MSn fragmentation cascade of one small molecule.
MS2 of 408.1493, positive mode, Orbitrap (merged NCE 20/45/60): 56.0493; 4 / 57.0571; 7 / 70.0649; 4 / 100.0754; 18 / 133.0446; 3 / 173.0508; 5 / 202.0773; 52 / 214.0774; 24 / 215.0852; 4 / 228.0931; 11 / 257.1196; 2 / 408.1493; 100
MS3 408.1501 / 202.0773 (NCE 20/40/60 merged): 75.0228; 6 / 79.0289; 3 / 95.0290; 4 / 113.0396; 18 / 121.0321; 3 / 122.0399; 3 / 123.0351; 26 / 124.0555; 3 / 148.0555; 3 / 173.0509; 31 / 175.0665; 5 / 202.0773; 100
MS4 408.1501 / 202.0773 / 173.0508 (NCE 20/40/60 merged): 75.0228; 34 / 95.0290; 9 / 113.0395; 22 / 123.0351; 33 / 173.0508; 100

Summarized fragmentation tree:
C18H23FN5O3S+, minus C7H14N2O3S gives C11H9FN3+, minus CH3N gives C10H6FN2+
{"adduct": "[M+H]+", "formula": "C18H22FN5O3S", "smiles": "c1(F)ccc(-c2ccc(N3CC(N(C)S(=O)(=O)N4CCOCC4)C3)nn2)cc1"}
